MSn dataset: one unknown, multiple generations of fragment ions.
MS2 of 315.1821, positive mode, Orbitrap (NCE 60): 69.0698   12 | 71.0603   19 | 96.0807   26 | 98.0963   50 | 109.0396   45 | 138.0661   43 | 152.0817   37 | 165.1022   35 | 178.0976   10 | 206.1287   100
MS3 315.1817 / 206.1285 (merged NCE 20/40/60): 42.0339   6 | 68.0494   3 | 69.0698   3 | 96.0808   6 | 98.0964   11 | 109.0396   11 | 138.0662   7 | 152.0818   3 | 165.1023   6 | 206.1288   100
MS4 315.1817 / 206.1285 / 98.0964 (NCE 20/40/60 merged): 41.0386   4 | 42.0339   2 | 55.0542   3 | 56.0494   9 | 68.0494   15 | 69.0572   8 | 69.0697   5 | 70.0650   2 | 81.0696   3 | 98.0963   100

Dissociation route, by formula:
C17H23N4O2+, minus C6H7NO gives C11H16N3O+, minus C5H4N2O gives C6H12N+
{"adduct": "[M+H]+", "formula": "C17H22N4O2", "smiles": "Cc1cccnc1OCC1CCN(c2cc(=O)n(C)cn2)CC1"}
